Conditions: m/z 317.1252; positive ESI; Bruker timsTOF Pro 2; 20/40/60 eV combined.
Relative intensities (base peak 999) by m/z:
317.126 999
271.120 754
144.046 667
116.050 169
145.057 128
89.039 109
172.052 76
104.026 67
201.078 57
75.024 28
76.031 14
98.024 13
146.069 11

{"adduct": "[M+H]+", "precursor_ion": "C15H17N4O4+", "fragments": "271.120 C14H15N4O2+; 172.052 C9H6N3O+; 144.046 C9H6NO+; 116.050 C8H6N+; 89.039 C7H5+", "neutral_losses": "CH2O2 (formic acid (or H2O + CO)) to 271.120", "formula": "C15H16N4O4", "smiles": "O=C(c1ccc(-n2ccnn2)cc1)N1CCC(O)(C(=O)O)CC1"}
